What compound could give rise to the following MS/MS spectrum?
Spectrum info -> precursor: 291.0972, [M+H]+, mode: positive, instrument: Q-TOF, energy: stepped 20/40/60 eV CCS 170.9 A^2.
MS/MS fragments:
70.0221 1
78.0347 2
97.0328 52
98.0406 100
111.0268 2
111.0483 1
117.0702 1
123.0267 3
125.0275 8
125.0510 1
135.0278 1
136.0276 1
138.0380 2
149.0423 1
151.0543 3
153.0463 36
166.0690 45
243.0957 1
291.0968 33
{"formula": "C15H15FN2OS", "groups": "amide, pyridine, thiophene, aryl fluoride", "smiles": "CCC1c2ccsc2CCN1C(=O)c1ccncc1F", "name": "4-{4-ethyl-4H,5H,6H,7H-thieno[3,2-c]pyridine-5-carbonyl}-3-fluoropyridine"}
